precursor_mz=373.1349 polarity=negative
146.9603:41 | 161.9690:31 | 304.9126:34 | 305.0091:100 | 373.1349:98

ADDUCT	[M+Cl]-
FORMULA	C17H26N2O3S
SMILES	CC(NC(=O)CN(C1CCCCC1)S(C)(=O)=O)c1ccccc1
INSTRUMENT	Orbitrap ID-X
COLLISION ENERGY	stepped or merged NCE 15/20/60
